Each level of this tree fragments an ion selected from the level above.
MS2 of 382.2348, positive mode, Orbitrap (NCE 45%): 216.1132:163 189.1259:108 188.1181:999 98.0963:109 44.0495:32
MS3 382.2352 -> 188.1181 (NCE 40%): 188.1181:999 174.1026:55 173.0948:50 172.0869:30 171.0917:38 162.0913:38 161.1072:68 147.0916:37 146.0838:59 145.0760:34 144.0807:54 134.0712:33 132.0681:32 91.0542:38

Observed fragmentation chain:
C20H28N7O+ -(C9H14N4O)-> C11H14N3+
adduct: [M+H]+
formula: C20H27N7O
smiles: Cc1nc2c(c(C)nn2C)c(C)c1CC(=O)N1CCCC(Cn2ccnn2)C1
